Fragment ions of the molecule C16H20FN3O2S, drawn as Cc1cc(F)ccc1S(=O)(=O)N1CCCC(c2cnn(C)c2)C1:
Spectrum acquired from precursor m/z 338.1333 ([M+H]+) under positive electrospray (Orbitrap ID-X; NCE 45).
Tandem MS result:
m/z	Height
70.0648	0.12
83.0600	0.13
95.0600	0.96
109.0445	0.39
109.0757	0.15
121.0757	0.09
122.0836	0.15
125.0394	0.14
127.0551	0.11
133.0757	0.20
137.0507	0.36
137.1071	0.19
138.1149	0.05
147.0915	0.07
148.0993	0.21
149.1072	0.68
164.1182	0.07
173.0067	1.00
202.0335	0.13
338.1343	0.07
